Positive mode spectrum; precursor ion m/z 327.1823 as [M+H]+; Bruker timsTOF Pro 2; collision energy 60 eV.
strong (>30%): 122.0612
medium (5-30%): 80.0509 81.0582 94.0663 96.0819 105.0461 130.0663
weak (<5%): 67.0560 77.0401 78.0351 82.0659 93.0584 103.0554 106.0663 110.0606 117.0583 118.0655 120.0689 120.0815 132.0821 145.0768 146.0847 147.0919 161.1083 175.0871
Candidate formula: C18H22N4O2. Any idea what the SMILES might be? Cc1ccc(C(=O)NCC2CC(=O)N(C)C2c2ccncc2)n1C.
